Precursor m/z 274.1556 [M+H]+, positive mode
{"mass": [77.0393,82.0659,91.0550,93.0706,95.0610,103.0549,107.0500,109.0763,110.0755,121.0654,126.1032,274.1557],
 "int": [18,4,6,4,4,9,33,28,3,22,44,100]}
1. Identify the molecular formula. C15H19N3O2
2. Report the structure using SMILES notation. CCc1c(NC(=O)CCc2cccc(O)c2)cnn1C
3. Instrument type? Bruker timsTOF Pro 2
4. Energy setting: 20/40/60 eV combined
5. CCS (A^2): 165.1
